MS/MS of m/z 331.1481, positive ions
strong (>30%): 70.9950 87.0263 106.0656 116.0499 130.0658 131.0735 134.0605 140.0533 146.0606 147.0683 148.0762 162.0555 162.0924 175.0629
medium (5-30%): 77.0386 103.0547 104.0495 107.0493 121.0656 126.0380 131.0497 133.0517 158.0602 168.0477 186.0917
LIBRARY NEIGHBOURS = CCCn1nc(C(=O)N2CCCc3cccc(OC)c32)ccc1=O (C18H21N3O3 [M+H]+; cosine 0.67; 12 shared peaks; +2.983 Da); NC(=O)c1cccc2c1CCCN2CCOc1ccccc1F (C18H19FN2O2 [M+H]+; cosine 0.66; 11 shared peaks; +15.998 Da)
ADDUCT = [M+H]+
FORMULA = C18H22N2O2S
FRAGMENTS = 175.0629 C10H9NO2+, 162.0555 C9H8NO2+, 148.0762 C9H10NO+, 147.0683 C9H9NO+, 116.0499 C8H6N+
GROUPS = amide; methoxy; benzene ring; thiazole
SMILES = COc1cccc2c1N(C(=O)c1sc(C(C)C)nc1C)CCC2
INSTRUMENT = Bruker timsTOF Pro 2
COLLISION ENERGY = 60 eV
CCS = 175.2
